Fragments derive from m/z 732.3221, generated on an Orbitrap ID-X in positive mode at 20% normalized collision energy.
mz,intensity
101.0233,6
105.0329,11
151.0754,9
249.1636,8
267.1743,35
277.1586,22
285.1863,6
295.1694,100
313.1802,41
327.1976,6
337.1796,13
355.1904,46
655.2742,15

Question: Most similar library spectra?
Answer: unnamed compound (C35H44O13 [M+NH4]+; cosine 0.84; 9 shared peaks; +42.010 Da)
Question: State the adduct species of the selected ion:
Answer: [M+NH4]+
Question: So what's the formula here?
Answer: C37H46O14
Question: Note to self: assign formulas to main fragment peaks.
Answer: 655.2742 C35H43O12+; 151.0754 C9H11O2+; 105.0329 C7H5O+; 101.0233 C4H5O3+
Question: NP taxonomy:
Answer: Terpenoids / Diterpenoids / Segetane diterpenoids
Question: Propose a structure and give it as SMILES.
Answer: C12(C)C3CC(C)(C)C(=O)C3CC(OC(C)=O)(C(OC(=O)COC(C)=O)C3C(OC(=O)c4ccccc4)C(C)CC3(O)C1OC(C)=O)C2OC(C)=O
Question: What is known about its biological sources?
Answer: Euphorbia paralias, Euphorbia segetalis
